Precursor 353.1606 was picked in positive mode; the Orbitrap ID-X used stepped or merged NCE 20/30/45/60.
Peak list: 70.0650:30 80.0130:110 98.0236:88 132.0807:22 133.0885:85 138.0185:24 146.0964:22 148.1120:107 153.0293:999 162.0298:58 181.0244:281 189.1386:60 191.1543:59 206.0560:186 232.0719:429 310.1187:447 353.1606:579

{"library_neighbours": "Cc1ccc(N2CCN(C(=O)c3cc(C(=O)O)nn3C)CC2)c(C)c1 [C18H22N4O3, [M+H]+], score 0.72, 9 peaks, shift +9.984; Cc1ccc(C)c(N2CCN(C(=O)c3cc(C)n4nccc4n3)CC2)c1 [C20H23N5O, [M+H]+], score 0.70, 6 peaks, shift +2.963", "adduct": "[M+H]+", "formula": "C19H20N4O3", "precursor_ion": "C19H21N4O3+", "fragments": "310.1187 C17H16N3O3+; 232.0719 C11H10N3O3+; 206.0560 C9H8N3O3+; 148.1120 C10H14N+; 133.0885 C9H11N+", "rdbe": "12", "smiles": "Cc1cccc(N2CCN(C(=O)c3ccc4oc(=O)[nH]c4n3)CC2)c1C"}
